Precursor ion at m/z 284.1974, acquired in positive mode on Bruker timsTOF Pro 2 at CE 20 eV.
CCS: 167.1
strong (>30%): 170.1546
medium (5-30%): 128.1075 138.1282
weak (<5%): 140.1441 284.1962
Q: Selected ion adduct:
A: [M+H]+
Q: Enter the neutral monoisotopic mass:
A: 283.1896
Q: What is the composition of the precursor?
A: C14H26N3O3+
Q: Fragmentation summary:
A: 170.1546 C10H20NO+, 138.1282 C9H16N+, 128.1075 C7H14NO+
Q: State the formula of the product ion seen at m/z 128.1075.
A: C7H14NO+
Q: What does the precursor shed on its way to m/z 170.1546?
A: C4H6N2O2
Q: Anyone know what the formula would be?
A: C14H25N3O3
Q: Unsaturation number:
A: 4
Q: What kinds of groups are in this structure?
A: methoxy; tertiary amine; pyrrolidine
Q: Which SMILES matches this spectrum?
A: CCCC1(COC)CCCN1Cc1nc(COC)no1
